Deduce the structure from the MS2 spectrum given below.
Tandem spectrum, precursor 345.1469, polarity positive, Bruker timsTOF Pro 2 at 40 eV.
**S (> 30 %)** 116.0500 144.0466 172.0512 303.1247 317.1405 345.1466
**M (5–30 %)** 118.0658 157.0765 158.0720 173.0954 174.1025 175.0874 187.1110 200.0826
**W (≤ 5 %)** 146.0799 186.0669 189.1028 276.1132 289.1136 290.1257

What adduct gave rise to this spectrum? [M+H]+. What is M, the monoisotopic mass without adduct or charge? 344.1386. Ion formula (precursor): C19H17N6O+. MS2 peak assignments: 276.1132 C17H14N3O+; 200.0826 C11H10N3O+; 186.0669 C10H8N3O+; 174.1025 C10H12N3+; 172.0512 C9H6N3O+; 158.0720 C9H8N3+; 157.0765 C10H9N2+. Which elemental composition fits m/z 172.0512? C9H6N3O+. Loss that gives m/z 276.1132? C2H3N3. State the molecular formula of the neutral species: C19H16N6O. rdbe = 15. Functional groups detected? amide, benzene ring, imidazole. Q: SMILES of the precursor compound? Cn1ccnc1-c1cccc(NC(=O)c2cccc(-c3ncn[nH]3)c2)c1.
